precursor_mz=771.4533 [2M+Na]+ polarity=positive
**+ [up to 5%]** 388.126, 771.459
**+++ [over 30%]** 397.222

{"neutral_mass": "374.2318", "formula": "C20H30N4O3", "instrument": "Bruker timsTOF Pro 2", "collision_energy": "20 eV", "ccs": "274.9"}
